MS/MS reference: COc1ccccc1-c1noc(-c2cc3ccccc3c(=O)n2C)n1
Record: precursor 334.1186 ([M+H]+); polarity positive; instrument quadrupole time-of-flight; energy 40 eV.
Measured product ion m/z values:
- large: 158.060 [C10H8NO+] 131.049
- medium: 89.039 [C7H5+] 130.066 [C9H8N+]
- small: 103.055 144.045 [C9H6NO+] 186.055 117.034 118.042 116.050 [C8H6N+]
Collision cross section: 182.3
